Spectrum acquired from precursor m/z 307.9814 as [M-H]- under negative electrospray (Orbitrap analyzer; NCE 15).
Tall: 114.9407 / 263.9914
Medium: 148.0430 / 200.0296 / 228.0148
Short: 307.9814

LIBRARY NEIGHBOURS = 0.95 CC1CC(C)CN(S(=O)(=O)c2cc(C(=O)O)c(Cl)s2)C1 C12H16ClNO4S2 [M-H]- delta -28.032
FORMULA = C10H12ClNO4S2
SMILES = c1c(S(=O)(=O)N2CCCCC2)sc(Cl)c1C(=O)O
